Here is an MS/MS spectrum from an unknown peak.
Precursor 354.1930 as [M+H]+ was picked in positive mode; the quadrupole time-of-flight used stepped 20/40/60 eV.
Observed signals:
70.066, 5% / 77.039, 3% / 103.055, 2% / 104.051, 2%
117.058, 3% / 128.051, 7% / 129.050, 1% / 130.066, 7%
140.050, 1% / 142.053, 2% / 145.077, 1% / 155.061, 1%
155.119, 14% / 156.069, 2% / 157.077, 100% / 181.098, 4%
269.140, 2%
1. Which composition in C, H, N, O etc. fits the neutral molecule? C19H23N5O2
2. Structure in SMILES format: c1(CNC(=O)N2CCCC2C(=O)NC2CC2)cnn(-c2ccccc2)c1
